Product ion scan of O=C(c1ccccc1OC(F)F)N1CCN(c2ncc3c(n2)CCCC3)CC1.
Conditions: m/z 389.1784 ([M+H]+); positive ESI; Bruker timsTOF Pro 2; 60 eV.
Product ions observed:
[123.024,100]
[95.030,87]
[171.025,37]
[202.134,27]
[121.029,16]
[75.024,12]
[174.103,12]
[133.076,9]
